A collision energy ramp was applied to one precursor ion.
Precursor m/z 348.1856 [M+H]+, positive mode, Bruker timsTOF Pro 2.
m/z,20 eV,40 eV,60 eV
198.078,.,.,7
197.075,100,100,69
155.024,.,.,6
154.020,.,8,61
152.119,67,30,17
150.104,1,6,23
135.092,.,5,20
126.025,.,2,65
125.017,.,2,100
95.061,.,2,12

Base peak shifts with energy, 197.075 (C9H13N2OS+) first, then 125.017 (C5H5N2S+) at the top of the ramp.
Which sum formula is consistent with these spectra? C17H25N5OS. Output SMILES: Cc1nc(CC(C)C)c(NC(=O)N2CCC(c3c[nH]cn3)CC2)s1.
